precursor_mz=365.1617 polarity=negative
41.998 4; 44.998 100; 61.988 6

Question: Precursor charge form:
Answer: [M+HCOO]-
Question: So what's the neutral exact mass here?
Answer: 320.1637
Question: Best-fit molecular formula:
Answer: C19H20N4O
Question: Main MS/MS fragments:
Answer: 41.998 CNO-
Question: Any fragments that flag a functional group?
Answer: 41.998 = cyanate
Question: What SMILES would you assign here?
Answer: O=C(NCc1cnn2c1CCCC2)c1ccc(-n2cccc2)cc1
Question: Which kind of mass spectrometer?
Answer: Orbitrap ID-X
Question: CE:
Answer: 60% (normalized)
